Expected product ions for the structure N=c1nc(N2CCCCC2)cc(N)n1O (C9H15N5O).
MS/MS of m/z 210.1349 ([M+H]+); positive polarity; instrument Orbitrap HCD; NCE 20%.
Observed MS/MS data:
84.0808 5
110.0589 4
125.0697 4
137.0823 12
164.0933 12
192.1247 10
193.1323 89
210.1351 100
